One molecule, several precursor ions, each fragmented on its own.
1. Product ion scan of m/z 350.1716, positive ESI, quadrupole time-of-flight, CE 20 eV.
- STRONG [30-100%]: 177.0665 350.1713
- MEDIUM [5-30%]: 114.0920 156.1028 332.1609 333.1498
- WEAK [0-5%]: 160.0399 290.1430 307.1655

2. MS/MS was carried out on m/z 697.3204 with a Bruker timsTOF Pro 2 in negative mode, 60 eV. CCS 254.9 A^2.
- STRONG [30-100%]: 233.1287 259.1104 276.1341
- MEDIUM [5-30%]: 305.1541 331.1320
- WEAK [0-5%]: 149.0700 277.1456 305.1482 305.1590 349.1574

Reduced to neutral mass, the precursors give 349.1643 from 350.1716 as [M+H]+; 349.1638 from 697.3204 as [2M-H]-.
formula: C17H23N3O5
fragments: from the [2M-H]- precursor, 276.1341 C14H18N3O3-, 259.1104 C14H15N2O3-, 233.1287 C13H17N2O2-, 149.0700 C8H9N2O-
name: 3-(1-{4-[(carbamoylamino)methyl]phenyl}-N-[(oxolan-2-yl)methyl]formamido)propanoic acid
smiles: NC(=O)NCc1ccc(C(=O)N(CCC(=O)O)CC2CCCO2)cc1
